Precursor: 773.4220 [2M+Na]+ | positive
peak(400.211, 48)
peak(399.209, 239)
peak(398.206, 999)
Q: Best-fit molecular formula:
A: C20H29N3O4
Q: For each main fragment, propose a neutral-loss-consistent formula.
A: 398.206 C20H29N3NaO4+
Q: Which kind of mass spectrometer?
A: Bruker timsTOF Pro 2
Q: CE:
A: 20 eV
Q: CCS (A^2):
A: 276.0
